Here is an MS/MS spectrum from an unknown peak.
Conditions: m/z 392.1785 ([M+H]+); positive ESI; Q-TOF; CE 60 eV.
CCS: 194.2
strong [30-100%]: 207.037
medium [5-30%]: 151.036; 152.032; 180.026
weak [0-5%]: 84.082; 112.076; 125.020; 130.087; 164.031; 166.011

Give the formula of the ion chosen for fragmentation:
C20H24F2N3O3+
Deduce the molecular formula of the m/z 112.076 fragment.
C6H10NO+
Formula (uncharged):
C20H23F2N3O3
How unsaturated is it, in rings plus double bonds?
10
List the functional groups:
carboxylic acid, amide, benzene ring, piperidine, pyrazole, aryl fluoride
Report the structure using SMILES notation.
O=C(O)C1CCN(C(=O)c2cn(C(C)(C)C)nc2-c2ccc(F)cc2F)CC1
